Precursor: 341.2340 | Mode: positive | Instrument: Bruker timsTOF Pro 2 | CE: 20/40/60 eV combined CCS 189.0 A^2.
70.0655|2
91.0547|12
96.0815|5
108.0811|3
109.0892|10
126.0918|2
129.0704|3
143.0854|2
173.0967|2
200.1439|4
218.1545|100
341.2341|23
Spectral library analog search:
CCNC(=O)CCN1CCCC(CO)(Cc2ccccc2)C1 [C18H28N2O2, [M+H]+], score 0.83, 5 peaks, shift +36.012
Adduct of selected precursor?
[M+H]+
Exact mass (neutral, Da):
340.2263
Proposed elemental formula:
C20H28N4O
Identify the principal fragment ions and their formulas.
218.1545 C14H20NO+; 200.1439 C14H18N+; 129.0704 C10H9+; 109.0892 C7H11N+; 96.0815 C6H10N+; 91.0547 C7H7+
Structural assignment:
C1CCn2c(nnc2CN2CCC(CO)(Cc3ccccc3)CC2)C1
